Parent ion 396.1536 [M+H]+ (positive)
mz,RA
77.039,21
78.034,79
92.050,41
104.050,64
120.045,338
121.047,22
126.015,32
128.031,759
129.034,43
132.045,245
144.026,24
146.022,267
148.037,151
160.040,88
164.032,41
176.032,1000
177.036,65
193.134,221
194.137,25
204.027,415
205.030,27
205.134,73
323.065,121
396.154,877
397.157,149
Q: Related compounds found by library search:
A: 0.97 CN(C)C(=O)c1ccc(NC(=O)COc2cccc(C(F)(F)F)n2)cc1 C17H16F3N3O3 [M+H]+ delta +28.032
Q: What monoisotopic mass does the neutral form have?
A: 395.1457
Q: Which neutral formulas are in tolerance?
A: C19H20F3N3O3 (+1.6 ppm), C17H17N9O3 (+2.2 ppm), C15H27FN3O4PS (+4.9 ppm), C12H17F4N9O2 (+5.5 ppm); 127 CHNOPSFCl formulas within 10 ppm
Q: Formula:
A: C19H20F3N3O3
Q: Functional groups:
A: amide; benzene ring; pyridine; trifluoromethyl
Q: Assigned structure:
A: CCN(CC)C(=O)c1ccc(NC(=O)COc2cccc(C(F)(F)F)n2)cc1
Q: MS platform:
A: Bruker timsTOF Pro 2
Q: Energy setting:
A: 20/40/60 eV combined
Q: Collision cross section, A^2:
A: 194.9
